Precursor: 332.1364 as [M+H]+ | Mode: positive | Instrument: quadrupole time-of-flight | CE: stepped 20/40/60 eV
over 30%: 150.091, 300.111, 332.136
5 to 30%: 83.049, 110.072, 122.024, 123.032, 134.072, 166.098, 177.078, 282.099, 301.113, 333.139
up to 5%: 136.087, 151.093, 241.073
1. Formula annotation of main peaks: 300.111 C14H14N5O3+; 282.099 C14H12N5O2+; 166.098 C8H12N3O+; 122.024 C6H4NO2+; 110.072 C5H8N3+
2. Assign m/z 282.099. C14H12N5O2+
3. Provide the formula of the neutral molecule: C15H17N5O4
4. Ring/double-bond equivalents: 10
5. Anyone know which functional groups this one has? carboxylic acid; amide; methoxy; pyridine
6. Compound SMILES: n1c(COC)nc2n1CCCC2NC(=O)c1ccc(C(=O)O)cn1
7. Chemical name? 6-{[2-(methoxymethyl)-5H,6H,7H,8H-[1,2,4]triazolo[1,5-a]pyridin-8-yl]carbamoyl}pyridine-3-carboxylic acid
